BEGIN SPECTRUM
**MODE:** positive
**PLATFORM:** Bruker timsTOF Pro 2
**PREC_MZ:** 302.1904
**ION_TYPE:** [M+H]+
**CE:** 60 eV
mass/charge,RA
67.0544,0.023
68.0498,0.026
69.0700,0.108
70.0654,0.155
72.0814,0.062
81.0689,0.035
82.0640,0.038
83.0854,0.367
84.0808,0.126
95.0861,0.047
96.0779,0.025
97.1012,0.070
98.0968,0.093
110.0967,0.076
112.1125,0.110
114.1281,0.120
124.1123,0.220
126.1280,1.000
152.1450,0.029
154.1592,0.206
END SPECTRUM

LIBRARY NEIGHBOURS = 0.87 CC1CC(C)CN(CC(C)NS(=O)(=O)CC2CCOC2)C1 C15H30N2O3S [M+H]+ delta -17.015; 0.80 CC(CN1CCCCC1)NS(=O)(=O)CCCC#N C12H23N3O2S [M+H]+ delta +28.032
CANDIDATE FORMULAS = C14H24F5N (+0.8 ppm), C14H27N3O2S (+2.4 ppm), C19H24FNO (-3.5 ppm), C16H25F2NO2 (-7.3 ppm), C14H24FN3O3 (+9.8 ppm); 13 CHNOPSFCl formulas within 10 ppm
FORMULA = C14H27N3O2S
FRAGMENTS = 126.1280 C8H16N+; 124.1123 C8H14N+; 83.0854 C6H11+
NAME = 3-cyano-N-[1-(3,5-dimethylpiperidin-1-yl)propan-2-yl]propane-1-sulfonamide
SMILES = CC1CC(C)CN(CC(C)NS(=O)(=O)CCCC#N)C1
